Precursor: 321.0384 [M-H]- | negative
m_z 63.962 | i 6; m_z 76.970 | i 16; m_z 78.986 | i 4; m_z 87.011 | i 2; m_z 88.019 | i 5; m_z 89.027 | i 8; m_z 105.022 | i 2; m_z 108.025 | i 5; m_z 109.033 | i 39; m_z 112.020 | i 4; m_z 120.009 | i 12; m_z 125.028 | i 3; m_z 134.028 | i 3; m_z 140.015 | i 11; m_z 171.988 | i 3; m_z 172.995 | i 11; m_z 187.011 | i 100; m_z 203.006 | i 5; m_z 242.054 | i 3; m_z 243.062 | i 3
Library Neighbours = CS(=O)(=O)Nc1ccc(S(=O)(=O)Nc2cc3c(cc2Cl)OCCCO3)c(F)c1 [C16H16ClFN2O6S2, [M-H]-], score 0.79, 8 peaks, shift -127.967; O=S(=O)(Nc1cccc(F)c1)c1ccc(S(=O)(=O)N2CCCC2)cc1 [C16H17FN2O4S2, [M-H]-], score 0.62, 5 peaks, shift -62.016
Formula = C11H15FN2O4S2
Smiles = CS(=O)(=O)Nc1ccc(S(=O)(=O)N2CCCC2)c(F)c1
Instrument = Orbitrap ID-X
Collision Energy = NCE 60%
